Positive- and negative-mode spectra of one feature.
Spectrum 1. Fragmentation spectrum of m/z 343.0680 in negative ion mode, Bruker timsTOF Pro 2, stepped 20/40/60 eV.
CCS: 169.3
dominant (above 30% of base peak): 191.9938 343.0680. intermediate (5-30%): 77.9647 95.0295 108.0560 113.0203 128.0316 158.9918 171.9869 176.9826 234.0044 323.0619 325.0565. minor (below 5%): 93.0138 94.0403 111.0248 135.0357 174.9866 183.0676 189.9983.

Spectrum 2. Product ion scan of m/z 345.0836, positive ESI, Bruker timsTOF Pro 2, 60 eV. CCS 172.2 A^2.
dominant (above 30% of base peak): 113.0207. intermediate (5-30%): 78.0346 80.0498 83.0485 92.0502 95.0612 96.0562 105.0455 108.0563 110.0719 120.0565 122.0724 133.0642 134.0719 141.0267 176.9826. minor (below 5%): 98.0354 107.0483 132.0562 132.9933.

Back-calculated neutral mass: 344.0753 from 343.0680 as [M-H]-, 344.0763 from 345.0836 as [M+H]+.
- Write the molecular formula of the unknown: C13H14F2N4O3S
- Annotate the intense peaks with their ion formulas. from the [M-H]- precursor, 323.0619 C13H12FN4O3S-; 234.0044 C8H6F2NO3S-; 191.9938 C6H4F2NO2S-; 113.0203 C6H3F2-; 108.0560 C5H6N3-
- Identify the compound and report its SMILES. n1cnc(C2CCC(CNS(=O)(=O)c3cccc(F)c3F)O2)[nH]1
